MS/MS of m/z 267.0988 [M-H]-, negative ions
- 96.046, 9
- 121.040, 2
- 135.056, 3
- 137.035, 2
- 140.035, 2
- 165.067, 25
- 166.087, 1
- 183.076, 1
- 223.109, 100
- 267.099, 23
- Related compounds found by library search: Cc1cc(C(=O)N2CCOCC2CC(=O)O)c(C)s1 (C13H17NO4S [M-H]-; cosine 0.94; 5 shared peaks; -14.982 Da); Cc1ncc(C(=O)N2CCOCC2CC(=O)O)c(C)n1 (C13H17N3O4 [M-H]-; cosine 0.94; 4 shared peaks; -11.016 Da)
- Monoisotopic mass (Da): 268.1059
- Which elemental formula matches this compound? C12H16N2O5
- Precursor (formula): C12H15N2O5-
- Exercise: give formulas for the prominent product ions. 223.109 C11H15N2O3-; 165.067 C8H9N2O2-; 135.056 C7H7N2O-; 96.046 C5H6NO-
- Rings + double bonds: 6
- Detected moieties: carboxylic acid, amide, morpholine
- Candidate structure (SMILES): Cc1noc(C)c1C(=O)N1CCOCC1CC(=O)O
- Which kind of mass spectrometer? Bruker timsTOF Pro 2
- Collision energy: 20 eV
- CCS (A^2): 160.5
